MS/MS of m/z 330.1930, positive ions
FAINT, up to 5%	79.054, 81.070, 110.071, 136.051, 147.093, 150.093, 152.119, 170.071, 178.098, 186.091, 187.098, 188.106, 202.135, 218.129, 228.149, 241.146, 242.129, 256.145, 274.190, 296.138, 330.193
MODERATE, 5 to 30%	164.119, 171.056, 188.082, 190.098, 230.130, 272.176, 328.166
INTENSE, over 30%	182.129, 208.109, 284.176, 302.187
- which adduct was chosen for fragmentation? [M+H]+
- Mass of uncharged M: 329.1852
- Anyone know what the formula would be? C17H23N5O2
- Any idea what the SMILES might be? C#CCCC1(CCC(=O)Nc2cc(C3CCCOC3)nn2C)N=N1
- Which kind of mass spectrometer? Bruker timsTOF Pro 2
- Collision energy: 20 eV
- Collision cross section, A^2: 182.4
